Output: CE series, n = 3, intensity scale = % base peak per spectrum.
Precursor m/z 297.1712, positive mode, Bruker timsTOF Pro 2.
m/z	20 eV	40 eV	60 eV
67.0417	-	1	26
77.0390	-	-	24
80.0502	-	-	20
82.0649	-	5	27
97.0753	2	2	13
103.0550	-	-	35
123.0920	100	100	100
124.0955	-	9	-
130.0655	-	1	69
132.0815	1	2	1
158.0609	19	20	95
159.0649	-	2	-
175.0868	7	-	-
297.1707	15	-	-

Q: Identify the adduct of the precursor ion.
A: [M+H]+
Q: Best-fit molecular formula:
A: C17H20N4O
Q: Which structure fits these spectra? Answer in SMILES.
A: Cc1c(C(C)NC(=O)c2cn(C)c3ccccc23)cnn1C
